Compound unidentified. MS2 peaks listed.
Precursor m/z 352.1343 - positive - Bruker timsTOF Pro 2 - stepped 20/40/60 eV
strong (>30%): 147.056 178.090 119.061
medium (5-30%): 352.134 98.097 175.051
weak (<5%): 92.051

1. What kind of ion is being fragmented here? [M+H]+
2. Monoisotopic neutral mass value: 351.1253
3. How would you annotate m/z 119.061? C7H7N2+
4. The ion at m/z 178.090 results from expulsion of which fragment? C9H6N2O2
5. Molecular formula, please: C16H21N3O4S
6. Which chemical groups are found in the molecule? amide; sulfone; benzene ring; piperidine; imidazole
7. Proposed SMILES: CS(=O)(=O)CC1CCN(C(=O)Cn2c(=O)[nH]c3ccccc32)CC1
